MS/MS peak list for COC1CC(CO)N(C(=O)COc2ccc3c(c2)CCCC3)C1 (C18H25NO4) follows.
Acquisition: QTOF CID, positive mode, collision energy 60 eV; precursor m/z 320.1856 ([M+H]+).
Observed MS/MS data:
# strong (above 30% of base peak)
91.055 [C7H7+]
# medium (5-30%)
74.060 [C3H8NO+], 80.050 [C5H6N+], 82.065 [C5H8N+], 103.055 [C8H7+], 105.070 [C8H9+], 110.060 [C6H8NO+], 115.055 [C9H7+], 116.062 [C9H8+], 120.057 [C8H8O+], 128.062 [C10H8+], 129.070 [C10H9+], 131.086 [C10H11+]
# weak (below 5%)
68.050 [C4H6N+], 77.039 [C6H5+], 84.045 [C4H6NO+], 86.060 [C4H8NO+], 100.076 [C5H10NO+], 142.086 [C7H12NO2+], 161.096 [C11H13O+]
